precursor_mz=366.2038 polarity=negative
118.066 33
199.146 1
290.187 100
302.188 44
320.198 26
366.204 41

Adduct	[M+HCOO]-
Candidate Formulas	C17H27N3O3 (+1.1 ppm), C14H28FN3O4 (-2.5 ppm), C17H30ClF2N (+6.6 ppm); 15 CHNOPSFCl formulas within 10 ppm
Formula	C17H27N3O3
Precursor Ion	C18H28N3O5-
Neutral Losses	CH2O2 (formic acid from the adduct) to 320.198
Name	3-[2-(3,3-dimethylmorpholin-4-yl)ethyl]-1-[(1S)-2-hydroxy-1-phenylethyl]urea
Smiles	CC1(C)COCCN1CCNC(=O)NC(CO)c1ccccc1
Instrument	Bruker timsTOF Pro 2
Collision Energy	20 eV
Ccs	191.6
